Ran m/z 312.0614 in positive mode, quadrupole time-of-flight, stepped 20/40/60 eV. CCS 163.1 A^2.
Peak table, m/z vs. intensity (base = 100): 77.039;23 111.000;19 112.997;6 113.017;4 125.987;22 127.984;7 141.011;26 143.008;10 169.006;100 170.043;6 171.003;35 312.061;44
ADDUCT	[M+H]+
NEUTRAL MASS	311.0536
FRAGMENTS	170.043 C5H7F3NO2+, 141.011 C7H6ClO+, 125.987 C6H3ClO+, 111.000 C6H4Cl+, 77.039 C6H5+
FORMULA	C12H13ClF3NO3
GROUPS	amide, alcohol, methoxy, benzene ring, trifluoromethyl, aryl chloride
SMILES	COc1cc(C(=O)N(C)CC(O)C(F)(F)F)ccc1Cl
